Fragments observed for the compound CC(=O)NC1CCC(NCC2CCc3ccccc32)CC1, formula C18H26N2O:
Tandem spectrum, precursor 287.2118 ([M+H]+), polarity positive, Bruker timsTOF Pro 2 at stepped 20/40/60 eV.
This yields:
81.0708,0.09 C6H9+
91.0550,0.35 C7H7+
98.0972,0.07 C6H12N+
116.0626,0.09 C9H8+
129.0705,0.06 C10H9+
131.0861,0.70 C10H11+
140.1075,0.07 C8H14NO+
287.2125,1.00 C18H27N2O+
Collision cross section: 169.6
